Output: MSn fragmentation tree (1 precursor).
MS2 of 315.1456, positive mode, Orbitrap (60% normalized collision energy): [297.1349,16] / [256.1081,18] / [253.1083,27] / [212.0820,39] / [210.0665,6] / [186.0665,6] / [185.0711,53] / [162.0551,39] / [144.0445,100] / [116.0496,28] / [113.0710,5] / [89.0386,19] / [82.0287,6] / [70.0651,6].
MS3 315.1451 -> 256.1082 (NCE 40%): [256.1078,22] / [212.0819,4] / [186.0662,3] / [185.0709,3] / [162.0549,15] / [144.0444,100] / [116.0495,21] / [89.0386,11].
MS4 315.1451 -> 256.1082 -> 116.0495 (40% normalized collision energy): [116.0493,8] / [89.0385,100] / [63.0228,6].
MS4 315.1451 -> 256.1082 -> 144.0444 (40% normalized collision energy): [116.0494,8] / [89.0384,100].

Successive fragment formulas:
C16H19N4O3+ -(C2H5NO)-> C14H14N3O2+
{"adduct": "[M+H]+", "formula": "C16H18N4O3", "name": "2-((6-Methyl-2-morpholin-4-ylpyrimidin-4-yl)amino)benzoic acid", "smiles": "Cc1cc(Nc2ccccc2C(=O)O)nc(N2CCOCC2)n1"}
